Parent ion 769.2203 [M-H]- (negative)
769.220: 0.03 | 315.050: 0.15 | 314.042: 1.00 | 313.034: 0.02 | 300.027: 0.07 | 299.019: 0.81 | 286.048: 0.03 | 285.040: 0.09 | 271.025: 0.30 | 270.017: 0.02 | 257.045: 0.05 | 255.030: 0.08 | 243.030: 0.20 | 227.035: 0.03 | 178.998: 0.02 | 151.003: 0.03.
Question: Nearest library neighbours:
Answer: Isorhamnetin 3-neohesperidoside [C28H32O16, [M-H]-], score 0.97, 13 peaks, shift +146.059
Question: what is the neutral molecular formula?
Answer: C34H42O20
Question: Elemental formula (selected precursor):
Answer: C34H41O20-
Question: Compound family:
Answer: Flavonoids / Flavonoid glycosides
Question: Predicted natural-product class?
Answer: Shikimates and Phenylpropanoids; Flavonoids; Flavonols
Question: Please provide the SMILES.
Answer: COc1cc(-c2oc3cc(O)cc(O)c3c(=O)c2OC2OC(COC3OC(C)C(O)C(O)C3O)C(O)C(O)C2OC2OC(C)C(O)C(O)C2O)ccc1O
Question: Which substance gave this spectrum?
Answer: Typhaneoside
Question: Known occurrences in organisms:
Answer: Calendula officinalis
Question: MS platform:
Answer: Orbitrap ID-X
Question: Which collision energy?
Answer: NCE 20/45/60 merged
